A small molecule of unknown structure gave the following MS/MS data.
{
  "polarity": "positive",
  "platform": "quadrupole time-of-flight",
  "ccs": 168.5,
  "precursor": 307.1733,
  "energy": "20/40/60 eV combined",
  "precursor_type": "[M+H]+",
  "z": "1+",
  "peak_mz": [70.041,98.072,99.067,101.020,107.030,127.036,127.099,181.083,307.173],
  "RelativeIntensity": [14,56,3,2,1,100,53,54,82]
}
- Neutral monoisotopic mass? 306.1656
- Assign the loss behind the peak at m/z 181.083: C5H10N4
- Formula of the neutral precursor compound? C16H20F2N4
- Notes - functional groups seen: secondary amine; benzene ring; aryl fluoride
- Candidate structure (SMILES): c1cc(C2(NCc3cnnn3CC)CCCC2)c(F)cc1F
- Compound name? 1-(2,4-difluorophenyl)-N-[(1-ethyl-1H-1,2,3-triazol-5-yl)methyl]cyclopentan-1-amine
